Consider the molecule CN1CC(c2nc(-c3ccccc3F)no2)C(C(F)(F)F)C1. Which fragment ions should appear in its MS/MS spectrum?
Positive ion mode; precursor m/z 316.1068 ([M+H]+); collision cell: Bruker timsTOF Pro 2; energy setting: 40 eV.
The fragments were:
103.0358	17
109.0265	14
112.0566	19
132.0624	11
137.0216	22
149.0517	18
150.0536	10
152.0690	100
160.0572	13
163.0307	11
180.0637	13
Ion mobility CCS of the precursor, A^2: 166.4
